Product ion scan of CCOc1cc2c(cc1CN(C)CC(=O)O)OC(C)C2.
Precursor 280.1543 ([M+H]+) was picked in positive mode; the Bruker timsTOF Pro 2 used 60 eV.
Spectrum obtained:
>30% | 77.039 79.055 91.055
5-30% | 103.055 105.071 115.055 117.071 147.082
Collision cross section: 164.9
